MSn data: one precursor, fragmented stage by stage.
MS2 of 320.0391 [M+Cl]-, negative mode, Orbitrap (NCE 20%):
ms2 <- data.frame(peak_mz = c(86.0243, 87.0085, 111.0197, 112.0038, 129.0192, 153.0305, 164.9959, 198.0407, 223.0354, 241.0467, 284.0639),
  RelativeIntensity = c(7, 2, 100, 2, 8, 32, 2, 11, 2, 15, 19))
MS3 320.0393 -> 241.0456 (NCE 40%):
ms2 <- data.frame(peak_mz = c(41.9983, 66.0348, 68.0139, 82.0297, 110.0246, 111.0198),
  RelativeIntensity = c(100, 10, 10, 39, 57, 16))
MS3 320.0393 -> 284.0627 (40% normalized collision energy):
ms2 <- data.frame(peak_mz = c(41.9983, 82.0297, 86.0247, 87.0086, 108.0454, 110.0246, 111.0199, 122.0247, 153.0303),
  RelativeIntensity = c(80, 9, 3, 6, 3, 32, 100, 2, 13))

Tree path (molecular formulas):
C9H11ClN5O6- -(ClH2N3)-> C9H9N2O6-
C9H11ClN5O6- -(ClH)-> C9H10N5O6-
FORMULA	C9H11N5O6
SMILES	[N-]=[N+]=NC1(CO)OC(n2ccc(=O)[nH]c2=O)C(O)C1O
